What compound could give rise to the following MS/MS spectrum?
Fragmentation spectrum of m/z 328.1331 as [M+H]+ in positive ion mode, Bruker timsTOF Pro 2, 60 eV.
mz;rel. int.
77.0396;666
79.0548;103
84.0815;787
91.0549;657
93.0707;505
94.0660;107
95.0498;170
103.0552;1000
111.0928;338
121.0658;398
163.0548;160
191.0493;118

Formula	C14H21N3O4S
Groups	lactam, sulfonamide, pyrrolidine, furan
Smiles	O=C1NCCCCC1NS(=O)(=O)N1CCCC1c1ccco1
